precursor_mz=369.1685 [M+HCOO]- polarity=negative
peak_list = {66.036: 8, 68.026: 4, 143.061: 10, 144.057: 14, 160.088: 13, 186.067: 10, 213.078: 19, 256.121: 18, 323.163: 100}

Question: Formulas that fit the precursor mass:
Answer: C17H20N6O (+1.4 ppm), C9H21F5N6O (+1.8 ppm), C16H33ClS2 (-2.8 ppm), C15H30FO2PS (+4.6 ppm), C13H28N2O5S (-4.9 ppm); 35 CHNOPSFCl formulas within 10 ppm
Question: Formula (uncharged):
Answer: C17H20N6O
Question: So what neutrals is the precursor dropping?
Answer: CH2O2 (formic acid from the adduct) to 323.163
Question: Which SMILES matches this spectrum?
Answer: CC(NC(=O)NCCn1cccc1)c1cccc(-n2cncn2)c1
Question: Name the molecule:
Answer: 3-[2-(1H-pyrrol-1-yl)ethyl]-1-{1-[3-(1H-1,2,4-triazol-1-yl)phenyl]ethyl}urea
Question: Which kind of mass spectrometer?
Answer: Bruker timsTOF Pro 2
Question: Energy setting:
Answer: stepped 20/40/60 eV
Question: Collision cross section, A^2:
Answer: 192.5
